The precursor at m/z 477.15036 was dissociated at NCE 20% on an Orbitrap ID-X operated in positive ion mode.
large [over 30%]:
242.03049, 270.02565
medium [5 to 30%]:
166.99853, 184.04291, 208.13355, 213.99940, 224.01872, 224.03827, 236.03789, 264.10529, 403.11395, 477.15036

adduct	[M+H]+
neutral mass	476.1440
candidate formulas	C15H29F4O10P (-0.8 ppm), C25H25N4O2PS (-1.1 ppm), C23H28N2O5S2 (-1.8 ppm); 189 CHNOPSFCl formulas within 5 ppm
formula	C23H28N2O5S2
groups	carboxylic acid; ester; lactam; secondary amine; thioether; benzene ring; thiophene
smiles	C(C)OC(=O)C(CCc1ccccc1)NC1CSC(c2cccs2)CN(CC(=O)O)C1=O
name	Temocapril
